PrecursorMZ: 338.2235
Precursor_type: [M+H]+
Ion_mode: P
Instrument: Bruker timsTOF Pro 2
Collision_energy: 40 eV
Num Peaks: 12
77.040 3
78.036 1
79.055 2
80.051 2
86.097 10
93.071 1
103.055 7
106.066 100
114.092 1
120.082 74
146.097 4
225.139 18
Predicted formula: C21H27N3O
Any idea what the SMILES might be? CC(NC(Cc1ccccc1)C(=O)N1CCCCC1)c1ccncc1
Identity: 3-phenyl-1-(piperidin-1-yl)-2-{[1-(pyridin-4-yl)ethyl]amino}propan-1-one
